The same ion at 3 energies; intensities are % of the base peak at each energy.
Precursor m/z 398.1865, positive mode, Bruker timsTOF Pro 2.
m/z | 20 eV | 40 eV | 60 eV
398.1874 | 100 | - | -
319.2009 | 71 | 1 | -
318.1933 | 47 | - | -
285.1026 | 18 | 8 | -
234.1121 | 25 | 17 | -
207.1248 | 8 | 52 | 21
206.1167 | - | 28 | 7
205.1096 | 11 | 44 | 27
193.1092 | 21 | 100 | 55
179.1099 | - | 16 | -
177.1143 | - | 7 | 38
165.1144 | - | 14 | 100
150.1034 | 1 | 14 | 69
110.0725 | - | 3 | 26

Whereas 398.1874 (C17H28N5O4S+) is the most intense fragment under gentle conditions, 165.1144 (C8H13N4+) prevails under harsh ones.
Precursor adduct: [M+H]+
Assigned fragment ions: 319.2009 C16H25N5O2+; 318.1933 C16H24N5O2+; 285.1026 C11H17N4O3S+; 207.1248 C10H15N4O+; 206.1167 C12H16NO2+; 205.1096 C10H13N4O+; 193.1092 C9H13N4O+; 177.1143 C9H13N4+
Formula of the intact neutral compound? C17H27N5O4S
Identify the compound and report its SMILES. Cn1nccc1N1CCCC(N(CC(=O)NC2CCCC2)S(C)(=O)=O)C1=O
Annotated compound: N-cyclopentyl-2-{N-[1-(1-methyl-1H-pyrazol-5-yl)-2-oxopiperidin-3-yl]methanesulfonamido}acetamide
